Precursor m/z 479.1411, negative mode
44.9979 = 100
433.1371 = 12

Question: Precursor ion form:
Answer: [M+HCOO]-
Question: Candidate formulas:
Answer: C22H27ClN2O3S (-0.4 ppm), C18H31ClF3O2PS (+1.4 ppm), C15H27ClN8OS2 (-2.0 ppm), C18H28FN2O5PS (-2.7 ppm); 112 CHNOPSFCl formulas within 5 ppm
Question: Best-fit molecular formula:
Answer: C22H27ClN2O3S
Question: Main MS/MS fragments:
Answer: 433.1371 C22H26ClN2O3S-
Question: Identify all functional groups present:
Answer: amide, aniline nitrogen, sulfonamide, benzene ring, aryl chloride
Question: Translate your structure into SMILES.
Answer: Cc1ccc(N(CC(=O)NC2CCCCC2)S(=O)(=O)c2ccc(Cl)cc2)cc1C
Question: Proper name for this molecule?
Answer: 2-{[(4-chlorophenyl)sulfonyl]-3,4-dimethylanilino}-N-cyclohexylacetamide
Question: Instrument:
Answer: Orbitrap ID-X
Question: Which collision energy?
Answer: 15% (normalized)
